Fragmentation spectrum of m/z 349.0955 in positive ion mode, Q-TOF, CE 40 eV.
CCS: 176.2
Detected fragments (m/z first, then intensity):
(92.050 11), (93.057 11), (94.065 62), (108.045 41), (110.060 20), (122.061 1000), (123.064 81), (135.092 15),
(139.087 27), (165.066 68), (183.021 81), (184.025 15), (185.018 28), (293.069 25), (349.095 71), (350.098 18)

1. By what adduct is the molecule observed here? [M+H]+
2. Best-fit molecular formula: C17H17ClN2O4
3. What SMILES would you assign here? COc1ccc(CNC(=O)Cc2cc(Cl)c3c(c2)OCCO3)cn1
